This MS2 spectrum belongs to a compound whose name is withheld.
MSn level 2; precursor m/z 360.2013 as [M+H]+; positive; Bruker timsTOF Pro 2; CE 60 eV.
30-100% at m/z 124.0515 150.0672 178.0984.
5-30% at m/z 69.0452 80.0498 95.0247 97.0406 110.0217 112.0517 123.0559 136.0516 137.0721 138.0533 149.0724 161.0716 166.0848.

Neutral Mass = 359.1933
Fragments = 178.0984 C9H12N3O+, 150.0672 C7H8N3O+, 137.0721 C7H9N2O+, 136.0516 C6H6N3O+, 124.0515 C5H6N3O+, 123.0559 C6H7N2O+, 110.0217 C3H3F3N+, 97.0406 C4H5N2O+
Formula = C16H24F3N5O
Smiles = O=c1[nH]ccnc1N1CCCC(NC2CCN(CC(F)(F)F)CC2)C1
